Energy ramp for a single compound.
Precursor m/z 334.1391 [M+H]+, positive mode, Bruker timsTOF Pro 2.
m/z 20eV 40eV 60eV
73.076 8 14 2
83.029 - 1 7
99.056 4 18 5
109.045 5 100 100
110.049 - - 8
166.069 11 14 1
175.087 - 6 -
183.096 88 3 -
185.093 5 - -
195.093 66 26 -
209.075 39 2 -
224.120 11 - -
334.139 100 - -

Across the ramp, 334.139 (C17H21FN3OS+) is the base peak at the low end and 109.045 (C7H6F+) at the high end.
{"fragments": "224.120 C11H15FN3O+; 209.075 C10H13N2OS+; 195.093 C10H12FN2O+; 183.096 C9H15N2S+; 166.069 C9H12NS+; 109.045 C7H6F+; 99.056 C4H7N2O+; 73.076 C3H9N2+", "formula": "C17H20FN3OS", "smiles": "O=C(NCCN1CCc2sccc2C1)NCc1ccc(F)cc1"}
